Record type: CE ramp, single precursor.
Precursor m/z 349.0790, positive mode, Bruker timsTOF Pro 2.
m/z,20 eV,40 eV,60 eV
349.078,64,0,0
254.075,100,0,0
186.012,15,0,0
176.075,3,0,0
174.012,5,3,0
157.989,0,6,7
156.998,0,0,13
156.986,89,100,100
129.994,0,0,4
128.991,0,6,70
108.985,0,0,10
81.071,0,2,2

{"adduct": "[M+H]+", "formula": "C14H18ClFN2O3S", "smiles": "O=S(C)(=O)NC1CCCC1CNC(=O)c1ccc(F)cc1Cl"}
